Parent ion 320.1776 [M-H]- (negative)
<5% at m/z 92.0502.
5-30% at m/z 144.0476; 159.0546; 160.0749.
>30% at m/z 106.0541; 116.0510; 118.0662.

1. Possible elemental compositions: C20H23N3O (+2.4 ppm), C10H21F2N9O (+3.6 ppm), C16H29ClFNO2 (-6.9 ppm), C14H28ClN3O3 (+9.2 ppm); 17 CHNOPSFCl formulas within 10 ppm
2. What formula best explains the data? C20H23N3O
3. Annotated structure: c1ccc(NC2CCCC2)cc1NC(=O)C1CC1c1cccnc1
4. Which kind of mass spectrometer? Bruker timsTOF Pro 2
5. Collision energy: 60 eV
6. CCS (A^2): 193.8
